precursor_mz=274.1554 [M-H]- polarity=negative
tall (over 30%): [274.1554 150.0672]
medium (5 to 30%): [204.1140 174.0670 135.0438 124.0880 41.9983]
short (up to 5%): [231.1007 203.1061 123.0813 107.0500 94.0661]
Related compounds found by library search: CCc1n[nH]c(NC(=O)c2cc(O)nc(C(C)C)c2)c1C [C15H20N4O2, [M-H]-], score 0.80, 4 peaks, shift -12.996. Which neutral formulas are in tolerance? C10H22ClN7 (+0.6 ppm), C10H21F4N3O (+2.2 ppm), C15H21N3O2 (-2.5 ppm), C8H18FN9O (+3.1 ppm). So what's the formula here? C15H21N3O2. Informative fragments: 41.9983 = cyanate. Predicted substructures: amide; furan; pyrazole. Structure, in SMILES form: CC(C)c1cc(C(=O)Nc2n[nH]c(CC)c2C)c(C)o1. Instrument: Orbitrap ID-X, MSn scans merged into one pseudo-MS2. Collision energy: NCE 20/40/45/60 merged.
